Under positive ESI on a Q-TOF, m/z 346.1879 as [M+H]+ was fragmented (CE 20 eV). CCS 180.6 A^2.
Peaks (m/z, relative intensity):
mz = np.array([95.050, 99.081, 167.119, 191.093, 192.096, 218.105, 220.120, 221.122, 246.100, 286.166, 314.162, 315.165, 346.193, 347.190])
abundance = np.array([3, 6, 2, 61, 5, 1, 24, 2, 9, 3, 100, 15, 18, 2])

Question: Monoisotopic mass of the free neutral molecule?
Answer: 345.1801
Question: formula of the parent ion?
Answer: C17H24N5O3+
Question: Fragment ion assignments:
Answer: 314.162 C16H20N5O2+, 220.120 C10H14N5O+, 191.093 C9H11N4O+
Question: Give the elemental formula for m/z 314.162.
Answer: C16H20N5O2+
Question: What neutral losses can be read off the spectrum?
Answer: CH4O (methanol) to 314.162
Question: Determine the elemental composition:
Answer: C17H23N5O3
Question: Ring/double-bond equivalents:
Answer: 9
Question: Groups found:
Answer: amide; methoxy; imidazole
Question: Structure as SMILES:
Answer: COC1(C(=O)N2CC(C)(c3nnc(-c4cn(C)cn4)o3)C2)CCCC1
